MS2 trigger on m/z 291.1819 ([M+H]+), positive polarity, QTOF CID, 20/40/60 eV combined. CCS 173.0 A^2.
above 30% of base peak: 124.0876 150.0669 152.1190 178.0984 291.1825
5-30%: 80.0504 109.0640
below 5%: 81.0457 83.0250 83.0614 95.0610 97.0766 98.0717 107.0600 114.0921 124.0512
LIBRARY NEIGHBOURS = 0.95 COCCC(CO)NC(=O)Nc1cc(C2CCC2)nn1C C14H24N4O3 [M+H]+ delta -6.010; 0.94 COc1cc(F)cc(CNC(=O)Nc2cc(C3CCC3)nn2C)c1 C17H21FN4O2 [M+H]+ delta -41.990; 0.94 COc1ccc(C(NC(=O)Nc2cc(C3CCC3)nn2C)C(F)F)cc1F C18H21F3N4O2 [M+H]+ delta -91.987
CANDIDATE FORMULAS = C15H22N4O2 (+1.2 ppm), C12H23FN4O3 (-2.7 ppm), C10H23ClN8 (+4.1 ppm), C10H22F4N4O (+5.7 ppm), C13H21F3N4 (+9.6 ppm); 11 CHNOPSFCl formulas within 10 ppm
FORMULA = C15H22N4O2
GROUPS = urea, pyrazole
SMILES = C12CCC(O1)C(NC(=O)Nc1cc(C3CCC3)nn1C)C2
